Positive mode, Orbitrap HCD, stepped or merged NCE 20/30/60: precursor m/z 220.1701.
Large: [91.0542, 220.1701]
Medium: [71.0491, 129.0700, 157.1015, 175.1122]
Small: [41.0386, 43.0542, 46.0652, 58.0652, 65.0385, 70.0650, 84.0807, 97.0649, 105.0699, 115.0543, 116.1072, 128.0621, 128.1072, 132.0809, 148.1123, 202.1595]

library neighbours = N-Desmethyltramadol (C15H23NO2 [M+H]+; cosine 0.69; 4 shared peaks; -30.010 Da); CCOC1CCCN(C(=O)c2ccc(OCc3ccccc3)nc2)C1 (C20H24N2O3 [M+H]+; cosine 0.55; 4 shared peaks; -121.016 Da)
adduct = [M+H]+
neutral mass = 219.1623
formula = C14H21NO
neutral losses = C2H7N (dimethylamine or ethylamine) to 175.1122
diagnostic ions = 91.0542 = benzyl/tropylium
smiles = CCNC(Cc1ccccc1)C1CCCO1
name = Zylofuramine
